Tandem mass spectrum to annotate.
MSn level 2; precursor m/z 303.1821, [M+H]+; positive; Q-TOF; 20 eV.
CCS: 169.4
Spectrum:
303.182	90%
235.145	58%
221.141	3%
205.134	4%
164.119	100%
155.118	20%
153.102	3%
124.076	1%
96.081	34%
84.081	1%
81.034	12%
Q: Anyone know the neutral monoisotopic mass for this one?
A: 302.1743
Q: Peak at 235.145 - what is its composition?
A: C13H19N2O2+
Q: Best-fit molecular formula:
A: C16H22N4O2
Q: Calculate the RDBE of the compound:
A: 8
Q: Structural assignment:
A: CN(Cc1ccco1)C(=O)CN1CCCC1Cn1cccn1
